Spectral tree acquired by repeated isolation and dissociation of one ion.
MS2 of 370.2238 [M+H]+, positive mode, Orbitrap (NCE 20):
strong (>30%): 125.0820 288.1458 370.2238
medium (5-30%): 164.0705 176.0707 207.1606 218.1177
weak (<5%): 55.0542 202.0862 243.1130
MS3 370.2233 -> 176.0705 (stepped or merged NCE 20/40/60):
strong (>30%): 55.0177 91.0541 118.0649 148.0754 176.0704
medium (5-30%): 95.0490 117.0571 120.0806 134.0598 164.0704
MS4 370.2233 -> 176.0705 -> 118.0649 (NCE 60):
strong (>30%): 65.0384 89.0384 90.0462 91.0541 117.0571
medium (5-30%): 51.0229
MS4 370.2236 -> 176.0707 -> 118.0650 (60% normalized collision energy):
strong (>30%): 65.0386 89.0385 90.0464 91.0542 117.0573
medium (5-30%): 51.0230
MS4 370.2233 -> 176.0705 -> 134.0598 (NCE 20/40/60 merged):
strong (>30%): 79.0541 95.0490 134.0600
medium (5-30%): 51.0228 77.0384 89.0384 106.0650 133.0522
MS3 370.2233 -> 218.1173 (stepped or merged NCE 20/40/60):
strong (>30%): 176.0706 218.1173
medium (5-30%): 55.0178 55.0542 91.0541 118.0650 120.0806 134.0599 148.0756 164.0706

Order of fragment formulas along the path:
C20H28N5O2+ -(C10H18N4)-> C10H10NO2+ -(C2H2O2)-> C8H8N+
C20H28N5O2+ -(C10H18N4)-> C10H10NO2+ -(C2H2O2)-> C8H8N+
C20H28N5O2+ -(C10H18N4)-> C10H10NO2+ -(C2H2O)-> C8H8NO+
C20H28N5O2+ -(C7H12N4)-> C13H16NO2+
Empirical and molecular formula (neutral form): C20H27N5O2
Report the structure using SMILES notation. O=C1CCc2cc(OCCCCc3nnnn3C3CCCCC3)ccc2N1
Give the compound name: cilostazol
